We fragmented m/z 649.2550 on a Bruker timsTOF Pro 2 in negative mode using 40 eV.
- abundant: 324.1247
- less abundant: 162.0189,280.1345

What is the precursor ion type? [2M-H]-. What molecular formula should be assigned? C19H19NO4. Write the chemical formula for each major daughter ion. 324.1247 C19H18NO4-; 280.1345 C18H18NO2-; 162.0189 C8H4NO3-. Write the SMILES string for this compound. O=C(O)c1cccc(NC(=O)C2(c3ccccc3)CCOCC2)c1.
